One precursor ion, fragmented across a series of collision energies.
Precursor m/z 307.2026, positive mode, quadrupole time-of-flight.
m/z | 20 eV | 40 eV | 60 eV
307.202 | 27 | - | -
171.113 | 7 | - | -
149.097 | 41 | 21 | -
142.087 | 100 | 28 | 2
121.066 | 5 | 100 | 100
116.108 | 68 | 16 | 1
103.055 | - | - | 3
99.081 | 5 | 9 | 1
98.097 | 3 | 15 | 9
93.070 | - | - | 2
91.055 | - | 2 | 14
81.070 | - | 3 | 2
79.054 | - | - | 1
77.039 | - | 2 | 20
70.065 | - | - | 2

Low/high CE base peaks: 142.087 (C7H12NO2+) / 121.066 (C8H9O+).
Note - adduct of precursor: [M+H]+
Which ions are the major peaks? 149.097 C10H13O+, 142.087 C7H12NO2+, 121.066 C8H9O+, 116.108 C6H14NO+, 98.097 C6H12N+, 91.055 C7H7+, 77.039 C6H5+
Formula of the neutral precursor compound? C17H26N2O3
What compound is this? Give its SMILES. CCOc1ccc(CNC(=O)N2CCCC2(C)CO)cc1C
Which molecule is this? N-[(4-ethoxy-3-methylphenyl)methyl]-2-(hydroxymethyl)-2-methylpyrrolidine-1-carboxamide
